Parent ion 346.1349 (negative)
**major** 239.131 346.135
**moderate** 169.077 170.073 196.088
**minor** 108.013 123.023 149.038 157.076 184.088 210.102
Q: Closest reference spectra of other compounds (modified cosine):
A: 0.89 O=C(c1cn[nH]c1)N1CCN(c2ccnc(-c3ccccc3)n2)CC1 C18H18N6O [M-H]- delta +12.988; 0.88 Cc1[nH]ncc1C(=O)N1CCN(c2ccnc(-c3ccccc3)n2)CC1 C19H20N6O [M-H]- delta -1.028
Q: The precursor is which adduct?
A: [M-H]-
Q: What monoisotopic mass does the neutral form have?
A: 347.1416
Q: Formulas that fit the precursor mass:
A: C16H21N5O2S (+1.7 ppm), C14H28Cl2FNO3 (-2.5 ppm), C15H26ClN3O2S (-3.6 ppm), C15H23ClF5N (-5.0 ppm); 64 CHNOPSFCl formulas within 10 ppm
Q: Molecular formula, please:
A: C16H21N5O2S
Q: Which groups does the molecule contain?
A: sulfonamide; benzene ring; piperazine; pyrimidine
Q: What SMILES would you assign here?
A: CCNS(=O)(=O)N1CCN(c2ccnc(-c3ccccc3)n2)CC1
Q: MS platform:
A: Bruker timsTOF Pro 2
Q: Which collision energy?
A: 20/40/60 eV combined
Q: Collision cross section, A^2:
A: 188.1
